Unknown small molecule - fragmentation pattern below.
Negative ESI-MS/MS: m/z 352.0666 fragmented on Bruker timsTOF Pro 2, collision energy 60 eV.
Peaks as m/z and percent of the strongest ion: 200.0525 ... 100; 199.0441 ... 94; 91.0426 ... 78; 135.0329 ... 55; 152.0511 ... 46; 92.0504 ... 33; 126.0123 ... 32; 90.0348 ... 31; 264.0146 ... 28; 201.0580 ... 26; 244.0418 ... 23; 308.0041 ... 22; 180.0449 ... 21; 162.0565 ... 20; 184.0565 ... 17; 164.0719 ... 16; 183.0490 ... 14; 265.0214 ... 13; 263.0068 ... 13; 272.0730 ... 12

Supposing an [M-H]- ion, M works out to 352.0666 + 1.0073 = 353.0739 Da.
Mass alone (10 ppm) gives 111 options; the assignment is C16H16FNO5S, error +1.6 ppm, RDBE 9.
MS2 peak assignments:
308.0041 C13H7FNO5S-, loss of C3H8
264.0146 C12H7FNO3S-, loss of C4H8O2
263.0068 C12H6FNO3S-, loss of C4H9O2
164.0719 C9H10NO2-, loss of C7H5FO3S
162.0565 C9H8NO2-, loss of C7H7FO3S
135.0329 C7H5NO2-, loss of C9H10FO3S
92.0504 C6H6N-, loss of C10H9FO5S
91.0426 C6H5N-, loss of C10H10FO5S
90.0348 C6H4N-, loss of C10H11FO5S
Assign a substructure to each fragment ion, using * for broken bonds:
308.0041 *OC(=O)c1ccc(NS(=O)(=O)c2cc(F)ccc2O*)cc1
264.0146 *Oc1ccc(F)cc1S(=O)(=O)Nc1ccc(*)cc1
263.0068 *Oc1ccc(F)cc1S(=O)(=O)Nc1ccc(*)cc1
164.0719 *Nc1ccc(C(=O)OCC)cc1
The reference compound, CCOC(=O)c1ccc(NS(=O)(=O)c2cc(F)ccc2OC)cc1, has the formula C16H16FNO5S.
